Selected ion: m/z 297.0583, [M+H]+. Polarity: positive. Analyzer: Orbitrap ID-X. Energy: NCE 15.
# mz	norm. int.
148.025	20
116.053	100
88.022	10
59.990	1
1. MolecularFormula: C10H20N2S4
2. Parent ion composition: C10H21N2S4+
3. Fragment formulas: 148.025 C5H10NS2+, 116.053 C5H10NS+, 88.022 C3H6NS+
4. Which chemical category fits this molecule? Organic nitrogen compounds > Organonitrogen compounds > Amines
5. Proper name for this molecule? disulfiram
6. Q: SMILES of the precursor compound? CCN(CC)C(=S)SSC(=S)N(CC)CC
